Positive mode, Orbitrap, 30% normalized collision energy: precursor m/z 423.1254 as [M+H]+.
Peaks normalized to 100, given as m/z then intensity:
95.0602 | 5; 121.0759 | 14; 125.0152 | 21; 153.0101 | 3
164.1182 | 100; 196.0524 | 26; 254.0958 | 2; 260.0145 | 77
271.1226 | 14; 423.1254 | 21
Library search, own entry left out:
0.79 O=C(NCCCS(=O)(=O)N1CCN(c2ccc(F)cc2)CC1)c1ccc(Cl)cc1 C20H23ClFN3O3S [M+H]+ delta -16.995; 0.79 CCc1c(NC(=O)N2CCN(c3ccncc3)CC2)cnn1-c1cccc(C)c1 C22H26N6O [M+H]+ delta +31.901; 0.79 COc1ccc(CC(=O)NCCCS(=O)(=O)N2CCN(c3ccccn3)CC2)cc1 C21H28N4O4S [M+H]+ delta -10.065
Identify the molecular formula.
C19H23ClN4O3S
Annotated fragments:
271.1226 C11H19N4O2S+; 260.0145 C10H11ClNO3S+; 196.0524 C10H11ClNO+; 164.1182 C9H14N3+; 125.0152 C7H6Cl+
Tentative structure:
O=C(Cc1ccccc1Cl)NCCS(=O)(=O)N1CCN(c2ccccn2)CC1
